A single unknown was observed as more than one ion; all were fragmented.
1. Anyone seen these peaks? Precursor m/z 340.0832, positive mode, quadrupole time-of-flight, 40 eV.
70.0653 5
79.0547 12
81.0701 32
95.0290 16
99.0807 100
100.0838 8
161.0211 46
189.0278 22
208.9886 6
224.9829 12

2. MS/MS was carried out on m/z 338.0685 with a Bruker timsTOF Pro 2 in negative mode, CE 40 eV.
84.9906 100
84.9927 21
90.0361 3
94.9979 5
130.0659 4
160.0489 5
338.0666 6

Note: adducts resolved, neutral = 339.0759 from 340.0832 as [M+H]+, 339.0758 from 338.0685 as [M-H]-.
FORMULA: C13H16F3NO4S
FRAGMENTS: from the [M+H]+ precursor, 224.9829 C7H4F3O3S+; 161.0211 C7H4F3O+; 99.0807 C6H11O+; 81.0701 C6H9+; 79.0547 C6H7+
SMILES: CC(NS(=O)(=O)c1cccc(OC(F)(F)F)c1)C1CCCO1
